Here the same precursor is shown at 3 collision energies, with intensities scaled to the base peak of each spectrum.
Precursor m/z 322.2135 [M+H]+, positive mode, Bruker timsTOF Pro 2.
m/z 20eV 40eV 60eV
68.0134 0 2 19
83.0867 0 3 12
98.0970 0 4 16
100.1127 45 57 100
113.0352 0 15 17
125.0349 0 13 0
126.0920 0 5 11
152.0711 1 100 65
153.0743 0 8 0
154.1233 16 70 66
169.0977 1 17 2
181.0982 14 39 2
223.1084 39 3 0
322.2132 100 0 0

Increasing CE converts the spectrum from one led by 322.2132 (C17H28N3O3+) to one led by 100.1127 (C6H14N+).
FORMULA: C17H27N3O3
SMILES: CCC(C)c1cc(C(=O)NCCC(=O)N2CCCCCC2)on1
